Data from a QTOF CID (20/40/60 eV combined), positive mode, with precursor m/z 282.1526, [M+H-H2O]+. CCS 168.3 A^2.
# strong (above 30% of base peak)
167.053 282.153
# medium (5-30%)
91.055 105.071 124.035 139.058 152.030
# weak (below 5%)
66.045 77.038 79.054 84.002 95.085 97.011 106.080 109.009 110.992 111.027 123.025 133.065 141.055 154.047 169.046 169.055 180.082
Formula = C15H25NO3S
Fragments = 167.053 C9H11OS+, 152.030 C8H8OS+, 139.058 C8H11S+, 124.035 C7H8S+
Name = 5-tert-butyl-N-[3-hydroxy-2-(hydroxymethyl)-2-methylpropyl]-N-methylthiophene-2-carboxamide
Smiles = c1cc(C(C)(C)C)sc1C(=O)N(C)CC(C)(CO)CO
